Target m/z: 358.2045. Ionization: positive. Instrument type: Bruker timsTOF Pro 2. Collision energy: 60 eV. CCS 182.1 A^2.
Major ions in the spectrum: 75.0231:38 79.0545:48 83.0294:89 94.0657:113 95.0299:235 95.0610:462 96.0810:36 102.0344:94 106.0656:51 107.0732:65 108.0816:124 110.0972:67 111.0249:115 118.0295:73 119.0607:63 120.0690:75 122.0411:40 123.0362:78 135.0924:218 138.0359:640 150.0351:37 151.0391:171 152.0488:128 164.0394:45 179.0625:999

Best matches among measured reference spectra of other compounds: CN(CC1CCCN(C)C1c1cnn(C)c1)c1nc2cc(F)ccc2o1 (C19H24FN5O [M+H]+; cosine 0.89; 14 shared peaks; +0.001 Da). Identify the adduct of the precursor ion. [M+H]+. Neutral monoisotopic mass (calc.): 357.1965. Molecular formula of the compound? C19H24FN5O. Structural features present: tertiary amine, benzene ring, piperidine, pyrazole, aryl fluoride. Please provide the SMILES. CN(CC1CCCN(C)C1c1cnn(C)c1)c1nc2c(F)cccc2o1.
